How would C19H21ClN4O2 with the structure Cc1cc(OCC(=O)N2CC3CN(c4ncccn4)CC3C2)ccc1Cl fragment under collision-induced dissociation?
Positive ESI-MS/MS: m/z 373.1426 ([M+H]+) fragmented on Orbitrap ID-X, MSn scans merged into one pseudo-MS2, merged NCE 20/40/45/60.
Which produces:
ProductMz     Height (%)    Ion
44.0494       12            C2H6N+
58.0648       10            C3H8N+
65.0385       13            C5H5+
97.0395       16
122.0710      67            C6H8N3+
146.0711      56            C8H8N3+
155.0254      11            C8H8ClO+
158.0710      10            C9H8N3+
160.0867      82            C9H10N3+
189.1132      21            C10H13N4+
191.1289      41            C10H15N4+
373.1422      100           C19H22ClN4O2+
